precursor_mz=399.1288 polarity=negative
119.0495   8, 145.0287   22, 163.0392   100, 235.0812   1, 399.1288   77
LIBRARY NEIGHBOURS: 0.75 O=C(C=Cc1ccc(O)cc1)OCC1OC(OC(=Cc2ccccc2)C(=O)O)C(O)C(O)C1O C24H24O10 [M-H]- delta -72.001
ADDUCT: [M-H]-
FORMULA: C18H24O10
FRAGMENTS: 163.0392 C9H7O3-; 145.0287 C9H5O2-; 119.0495 C8H7O-
DIAGNOSTIC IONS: 163.0392 = coumarate
CLASS: Lipids and lipid-like molecules / Glycerolipids
NAME: Regaloside A
SMILES: O=C(C=Cc1ccc(O)cc1)OCC(O)COC1OC(CO)C(O)C(O)C1O
MAIN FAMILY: Liliaceae
INSTRUMENT: Orbitrap ID-X
COLLISION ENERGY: NCE 20%
